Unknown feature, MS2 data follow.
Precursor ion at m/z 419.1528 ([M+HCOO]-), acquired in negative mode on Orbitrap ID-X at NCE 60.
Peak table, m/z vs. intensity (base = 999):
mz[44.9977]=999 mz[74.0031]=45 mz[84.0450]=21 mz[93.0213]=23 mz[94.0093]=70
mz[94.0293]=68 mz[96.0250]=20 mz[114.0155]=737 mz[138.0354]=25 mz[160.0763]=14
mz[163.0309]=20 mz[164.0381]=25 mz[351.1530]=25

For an [M+HCOO]- ion, the uncharged species has mass 419.1528 - 44.9982 = 374.1546 Da.
Accurate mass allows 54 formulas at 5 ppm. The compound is C19H20F2N4O2 (-2.2 ppm, 11 rings plus double bonds).
Fragment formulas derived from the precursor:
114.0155 C5H2F2N-, loss of C15H19N3O4
94.0293 C5H4NO-, loss of C15H17F2N3O3
94.0093 C5HFN-, loss of C15H20FN3O4
74.0031 C5N-, loss of C15H21F2N3O4
Conclusion: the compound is N1(C(=O)NC(C)c2c(F)cncc2F)CC2CC(C1)c1cccc(=O)n1C2, formula C19H20F2N4O2.
